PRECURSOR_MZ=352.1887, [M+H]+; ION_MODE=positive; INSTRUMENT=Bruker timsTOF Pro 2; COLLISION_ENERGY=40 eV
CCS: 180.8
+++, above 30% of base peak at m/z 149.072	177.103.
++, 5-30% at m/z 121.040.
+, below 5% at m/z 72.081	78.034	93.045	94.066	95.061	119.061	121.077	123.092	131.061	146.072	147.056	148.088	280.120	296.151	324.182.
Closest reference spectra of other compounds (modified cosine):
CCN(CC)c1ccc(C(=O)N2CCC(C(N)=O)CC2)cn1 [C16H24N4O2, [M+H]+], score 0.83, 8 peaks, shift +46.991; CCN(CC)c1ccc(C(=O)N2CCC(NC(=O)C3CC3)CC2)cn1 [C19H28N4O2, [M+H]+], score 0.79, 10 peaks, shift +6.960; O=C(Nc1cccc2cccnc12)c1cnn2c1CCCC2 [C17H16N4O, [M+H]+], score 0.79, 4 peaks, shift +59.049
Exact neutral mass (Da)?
351.1808
Give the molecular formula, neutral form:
C18H21N7O
What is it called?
6-(diethylamino)-N-[4-methyl-3-(1H-1,2,3,4-tetrazol-1-yl)phenyl]pyridine-3-carboxamide
What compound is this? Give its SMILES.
CCN(CC)c1ccc(C(=O)Nc2ccc(C)c(-n3cnnn3)c2)cn1
